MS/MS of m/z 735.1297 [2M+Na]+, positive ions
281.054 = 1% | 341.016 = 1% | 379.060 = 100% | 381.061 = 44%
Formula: C14H17ClN4O3S
Instrument: Bruker timsTOF Pro 2
Collision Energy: 40 eV
Ccs: 250.8
